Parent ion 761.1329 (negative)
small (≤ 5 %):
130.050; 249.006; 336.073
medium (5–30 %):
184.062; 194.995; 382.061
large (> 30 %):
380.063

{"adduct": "[2M-H]-", "formula": "C14H15ClF3N3O4", "rdbe": "7", "smiles": "FC(F)(F)c1cnc(NCCC(=O)N2CCOC(C(=O)O)C2)c(Cl)c1", "instrument": "Bruker timsTOF Pro 2", "collision_energy": "40 eV", "ccs": "255.7"}
